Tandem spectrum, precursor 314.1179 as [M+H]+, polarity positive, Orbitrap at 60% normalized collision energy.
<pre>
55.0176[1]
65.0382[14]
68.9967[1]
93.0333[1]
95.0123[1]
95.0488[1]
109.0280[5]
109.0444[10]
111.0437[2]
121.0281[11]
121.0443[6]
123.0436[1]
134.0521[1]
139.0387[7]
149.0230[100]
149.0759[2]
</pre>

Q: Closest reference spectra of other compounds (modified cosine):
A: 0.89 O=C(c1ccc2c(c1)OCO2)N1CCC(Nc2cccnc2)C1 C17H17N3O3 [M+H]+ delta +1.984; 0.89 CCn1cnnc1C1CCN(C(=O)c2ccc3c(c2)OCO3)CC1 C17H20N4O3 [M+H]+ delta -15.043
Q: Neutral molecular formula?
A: C18H16FNO3
Q: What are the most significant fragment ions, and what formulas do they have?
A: 149.0230 C8H5O3+, 121.0281 C7H5O2+, 65.0382 C5H5+
Q: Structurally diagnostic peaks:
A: 109.0444 = fluorobenzyl
Q: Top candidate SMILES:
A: O=C(NCC1(c2ccc(F)cc2)CC1)c1ccc2c(c1)OCO2
